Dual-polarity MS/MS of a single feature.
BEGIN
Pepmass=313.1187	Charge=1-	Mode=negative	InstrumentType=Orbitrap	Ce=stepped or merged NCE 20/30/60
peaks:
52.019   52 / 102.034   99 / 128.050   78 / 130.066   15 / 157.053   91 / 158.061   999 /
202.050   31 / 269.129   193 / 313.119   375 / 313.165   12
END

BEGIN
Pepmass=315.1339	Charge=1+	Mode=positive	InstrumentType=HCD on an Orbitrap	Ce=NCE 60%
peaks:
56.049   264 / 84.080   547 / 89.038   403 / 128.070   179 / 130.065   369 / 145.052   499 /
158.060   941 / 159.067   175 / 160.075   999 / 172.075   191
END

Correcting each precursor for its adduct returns 314.1260 from 313.1187 as [M-H]-; 314.1266 from 315.1339 as [M+H]+.
{"formula": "C17H18N2O4", "fragments": "from the [M-H]- precursor, 269.129 C16H17N2O2-, 158.061 C10H8NO-, 157.053 C10H7NO-, 128.050 C9H6N-, 52.019 C3H2N-", "smiles": "Cn1c(C(=O)N2CCCC(C(=O)O)C2)cc(=O)c2ccccc21"}
